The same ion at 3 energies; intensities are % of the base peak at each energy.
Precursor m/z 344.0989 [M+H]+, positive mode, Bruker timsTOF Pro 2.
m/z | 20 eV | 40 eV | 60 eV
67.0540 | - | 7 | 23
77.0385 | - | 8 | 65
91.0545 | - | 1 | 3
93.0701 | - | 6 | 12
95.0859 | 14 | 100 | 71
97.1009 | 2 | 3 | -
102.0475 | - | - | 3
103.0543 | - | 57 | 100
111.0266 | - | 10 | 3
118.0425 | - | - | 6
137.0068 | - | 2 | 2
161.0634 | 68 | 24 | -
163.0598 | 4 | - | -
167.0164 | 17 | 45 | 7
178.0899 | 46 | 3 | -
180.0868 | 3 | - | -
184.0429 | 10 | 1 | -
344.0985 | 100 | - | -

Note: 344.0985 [C15H22NO4S2+] is the top peak at low CE, replaced by 103.0543 [C8H7+] once the energy is high.
- Major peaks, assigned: 178.0899 C7H16NO2S+, 167.0164 C8H7O2S+, 161.0634 C7H13O2S+, 111.0266 C6H7S+, 103.0543 C8H7+, 95.0859 C7H11+, 93.0701 C7H9+, 77.0385 C6H5+
- What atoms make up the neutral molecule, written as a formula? C15H21NO4S2
- Propose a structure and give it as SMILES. CC(NC1CS(=O)(=O)c2ccccc21)C1CCS(=O)(=O)CC1
